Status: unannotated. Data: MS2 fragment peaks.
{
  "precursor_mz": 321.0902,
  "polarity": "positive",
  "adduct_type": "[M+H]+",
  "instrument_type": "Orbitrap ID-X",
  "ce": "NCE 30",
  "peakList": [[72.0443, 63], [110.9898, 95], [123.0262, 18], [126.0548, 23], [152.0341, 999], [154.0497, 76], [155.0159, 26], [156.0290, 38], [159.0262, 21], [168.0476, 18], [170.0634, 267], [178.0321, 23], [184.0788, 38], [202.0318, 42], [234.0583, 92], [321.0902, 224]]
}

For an [M+H]+ ion, the uncharged species has mass 321.0902 - 1.0073 = 320.0829 Da.
Tolerance 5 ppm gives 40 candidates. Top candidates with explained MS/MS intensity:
C13H18F2N2OS2 +0.2 ppm, 89%
C15H16N2O4S -0.5 ppm, 100%
C9H17N6O3PS +2.7 ppm, 98%
C12H17FN2O5S -4.1 ppm, 92%
C10H11F3N6O3 -4.8 ppm, 66%
Top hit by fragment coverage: C15H16N2O4S [-0.5 ppm, RDBE 9]
The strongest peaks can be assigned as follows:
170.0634 C8H12NOS+, loss of C7H5NO3
154.0497 C7H8NO3+, loss of C8H9NOS
152.0341 C7H6NO3+, loss of C8H11NOS
110.9898 C5H3OS+, loss of C10H14N2O3
72.0443 C3H6NO+, loss of C12H11NO3S
Cleavage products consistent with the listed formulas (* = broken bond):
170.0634 *N1CCOC(c2ccsc2)C1
154.0497 *C(=O)c1c[nH]c(=O)cc1OC
152.0341 *C(=O)c1c[nH]c(=O)cc1OC
110.9898 *OC(*)c1ccsc1
The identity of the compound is O(C)c1cc(=O)[nH]cc1C(=O)N1CCOC(c2ccsc2)C1, formula C15H16N2O4S.
